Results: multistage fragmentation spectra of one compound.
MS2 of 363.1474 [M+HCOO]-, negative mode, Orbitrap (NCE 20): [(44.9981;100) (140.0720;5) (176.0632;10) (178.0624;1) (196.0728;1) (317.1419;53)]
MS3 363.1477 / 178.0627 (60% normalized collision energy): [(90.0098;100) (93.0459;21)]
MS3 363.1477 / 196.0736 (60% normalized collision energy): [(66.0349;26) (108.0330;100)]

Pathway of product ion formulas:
C17H20FN4O4-, minus C9H12FNO2 gives C8H8N3O2-
FORMULA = C16H19FN4O2
SMILES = O=C(Nc1cnn(-c2ccccc2F)c1)NC1CCC(O)CC1
